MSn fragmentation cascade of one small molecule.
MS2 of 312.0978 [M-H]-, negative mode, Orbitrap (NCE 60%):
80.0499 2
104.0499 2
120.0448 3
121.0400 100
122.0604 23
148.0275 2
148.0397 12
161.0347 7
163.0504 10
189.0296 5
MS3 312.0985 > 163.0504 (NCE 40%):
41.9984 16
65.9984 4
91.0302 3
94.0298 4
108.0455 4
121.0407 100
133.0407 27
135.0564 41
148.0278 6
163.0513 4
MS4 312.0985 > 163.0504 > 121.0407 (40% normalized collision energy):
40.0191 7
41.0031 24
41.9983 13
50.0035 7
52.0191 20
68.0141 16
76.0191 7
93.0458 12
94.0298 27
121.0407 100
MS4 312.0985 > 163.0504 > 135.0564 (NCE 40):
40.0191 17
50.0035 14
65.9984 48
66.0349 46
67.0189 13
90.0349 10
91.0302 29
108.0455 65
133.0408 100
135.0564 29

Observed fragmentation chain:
C16H14N3O4- -(C8H7NO2)-> C8H7N2O2- -(C2H2O)-> C6H5N2O-
C16H14N3O4- -(C8H7NO2)-> C8H7N2O2- -(CO)-> C7H7N2O-
FORMULA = C16H15N3O4
SMILES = Cc1cc(C)c(C(=O)Nc2ccc3c(c2)NC(=O)CO3)c(=O)[nH]1
